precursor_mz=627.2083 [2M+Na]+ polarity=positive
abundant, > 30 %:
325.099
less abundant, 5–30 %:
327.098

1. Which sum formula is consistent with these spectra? C16H18N2O2S
2. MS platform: Bruker timsTOF Pro 2
3. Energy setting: 20 eV
4. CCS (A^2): 244.0
